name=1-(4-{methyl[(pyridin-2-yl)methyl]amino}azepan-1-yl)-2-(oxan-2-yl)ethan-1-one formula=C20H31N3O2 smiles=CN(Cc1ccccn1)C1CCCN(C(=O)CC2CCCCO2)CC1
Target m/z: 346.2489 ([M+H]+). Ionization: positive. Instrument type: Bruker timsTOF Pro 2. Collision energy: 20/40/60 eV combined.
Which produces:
> 30 %: 98.097 [C6H12N+] / 160.113 [C11H14N+] / 224.165 [C13H22NO2+] / 346.250 [C20H32N3O2+] | 5–30 %: 85.065 [C5H9O+] / 118.065 [C8H8N+] / 123.092 [C7H11N2+] | ≤ 5 %: 81.070 [C6H9+] / 91.055 [C7H7+] / 92.050 [C6H6N+] / 148.112 [C10H14N+]
Collision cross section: 180.6
